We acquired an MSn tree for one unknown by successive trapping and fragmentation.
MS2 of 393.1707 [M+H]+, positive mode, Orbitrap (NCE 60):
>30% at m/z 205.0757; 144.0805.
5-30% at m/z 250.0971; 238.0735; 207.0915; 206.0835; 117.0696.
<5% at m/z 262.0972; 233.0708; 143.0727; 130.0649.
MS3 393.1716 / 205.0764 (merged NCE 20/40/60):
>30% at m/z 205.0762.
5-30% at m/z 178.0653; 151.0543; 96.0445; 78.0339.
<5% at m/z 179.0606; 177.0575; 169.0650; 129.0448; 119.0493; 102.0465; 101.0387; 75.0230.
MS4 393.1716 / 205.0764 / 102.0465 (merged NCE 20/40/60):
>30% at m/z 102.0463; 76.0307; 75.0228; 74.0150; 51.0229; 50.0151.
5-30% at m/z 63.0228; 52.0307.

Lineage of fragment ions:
C25H21N4O+, minus C11H12N2O gives C14H9N2+
Question: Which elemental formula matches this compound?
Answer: C25H20N4O
Question: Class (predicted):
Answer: Quinoline carboxamides
Question: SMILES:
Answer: O=C(NCCc1c[nH]c2ccccc12)c1cc(-c2ccccn2)nc2ccccc12
